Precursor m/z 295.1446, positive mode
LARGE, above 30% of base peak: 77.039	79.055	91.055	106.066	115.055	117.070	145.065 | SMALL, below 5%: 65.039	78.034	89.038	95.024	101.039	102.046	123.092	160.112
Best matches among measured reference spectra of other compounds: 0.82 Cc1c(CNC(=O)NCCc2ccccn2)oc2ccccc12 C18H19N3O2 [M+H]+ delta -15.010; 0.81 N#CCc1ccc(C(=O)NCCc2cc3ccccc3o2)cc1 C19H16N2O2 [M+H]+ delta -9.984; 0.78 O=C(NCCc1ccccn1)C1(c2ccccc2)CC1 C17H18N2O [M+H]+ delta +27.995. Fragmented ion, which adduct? [M+H]+. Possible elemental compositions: C18H18N2O2 (+1.7 ppm), C10H19F5N2O2 (+2.2 ppm), C13H19ClN6 (+4.6 ppm), C16H17F3N2 (+10.0 ppm); 26 CHNOPSFCl formulas within 10 ppm. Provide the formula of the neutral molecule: C18H18N2O2. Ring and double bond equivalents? 11. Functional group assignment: amide, benzene ring, pyridine, furan. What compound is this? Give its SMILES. Cc1ccnc(CNC(=O)Cc2coc3cc(C)ccc23)c1. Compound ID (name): 2-(6-methyl-1-benzofuran-3-yl)-N-[(4-methylpyridin-2-yl)methyl]acetamide. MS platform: Bruker timsTOF Pro 2. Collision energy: 60 eV. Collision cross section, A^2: 173.1.
